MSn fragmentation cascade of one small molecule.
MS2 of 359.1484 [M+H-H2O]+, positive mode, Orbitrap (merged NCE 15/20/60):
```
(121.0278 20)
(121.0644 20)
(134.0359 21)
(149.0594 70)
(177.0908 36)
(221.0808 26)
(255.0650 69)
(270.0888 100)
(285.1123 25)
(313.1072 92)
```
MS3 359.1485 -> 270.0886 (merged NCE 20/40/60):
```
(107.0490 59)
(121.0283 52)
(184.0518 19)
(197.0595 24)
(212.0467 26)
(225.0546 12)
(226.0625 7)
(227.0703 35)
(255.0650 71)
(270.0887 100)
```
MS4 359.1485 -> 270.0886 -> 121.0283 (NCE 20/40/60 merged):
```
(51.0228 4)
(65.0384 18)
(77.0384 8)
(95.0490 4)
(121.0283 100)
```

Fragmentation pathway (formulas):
C20H23O6+ -(C4H9O2)-> C16H14O4+ -(C9H9O2)-> C7H5O2+
Formula	C20H24O7
Smiles	CCOC(=O)C(Oc1ccccc1OC)C(O)c1ccc(OC)c(OC)c1
